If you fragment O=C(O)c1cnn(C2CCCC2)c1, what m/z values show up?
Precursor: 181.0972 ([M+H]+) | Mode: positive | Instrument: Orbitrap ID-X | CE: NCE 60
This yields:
abundant (>30%): 41.0384 42.0337 69.0444 69.0695 95.0236 113.0342
less abundant (5-30%): 68.0127 135.0549
